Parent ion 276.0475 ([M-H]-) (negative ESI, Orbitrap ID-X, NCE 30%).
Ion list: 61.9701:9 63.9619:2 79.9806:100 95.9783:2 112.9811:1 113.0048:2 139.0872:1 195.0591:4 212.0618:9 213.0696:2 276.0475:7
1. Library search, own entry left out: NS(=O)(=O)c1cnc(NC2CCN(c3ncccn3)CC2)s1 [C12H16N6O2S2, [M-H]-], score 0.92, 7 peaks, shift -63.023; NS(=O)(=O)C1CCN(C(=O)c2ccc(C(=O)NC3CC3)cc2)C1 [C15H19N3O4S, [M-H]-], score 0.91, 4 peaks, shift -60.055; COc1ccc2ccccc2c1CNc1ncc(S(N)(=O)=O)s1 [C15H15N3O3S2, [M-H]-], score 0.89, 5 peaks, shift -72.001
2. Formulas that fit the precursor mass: C9H15N3O3S2 (-2.6 ppm), C8H10F2N5O2P (+2.7 ppm), C11H16ClNO3S (+3.0 ppm), C9H7N7O4 (-4.2 ppm); 24 CHNOPSFCl formulas within 5 ppm
3. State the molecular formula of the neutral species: C9H15N3O3S2
4. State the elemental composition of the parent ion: C9H14N3O3S2-
5. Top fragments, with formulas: 195.0591 C9H11N2OS-; 79.9806 H2NO2S-; 61.9701 NOS-
6. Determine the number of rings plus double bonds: 4
7. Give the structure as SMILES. NS(=O)(=O)c1cnc(NC2CCCC(O)C2)s1
